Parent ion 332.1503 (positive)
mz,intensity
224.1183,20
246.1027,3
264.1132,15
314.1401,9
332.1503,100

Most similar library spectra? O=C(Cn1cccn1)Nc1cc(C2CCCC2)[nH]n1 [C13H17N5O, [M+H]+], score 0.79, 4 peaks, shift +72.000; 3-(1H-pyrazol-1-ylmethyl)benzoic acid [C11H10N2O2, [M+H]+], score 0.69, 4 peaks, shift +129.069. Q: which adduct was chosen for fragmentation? [M+H]+. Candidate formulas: C12H27Cl2N3O3 (+0.2 ppm), C19H17N5O (-0.9 ppm), C9H23F2N7S2 (+1.8 ppm), C13H22ClF4N3 (-2.5 ppm), C10H26ClN5O3S (-4.4 ppm); 21 CHNOPSFCl formulas within 5 ppm. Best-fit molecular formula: C19H17N5O. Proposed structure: Cc1cccn2cc(-c3ccccc3NC(=O)Cn3cccn3)nc12. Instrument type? Orbitrap ID-X. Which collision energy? 20% (normalized).
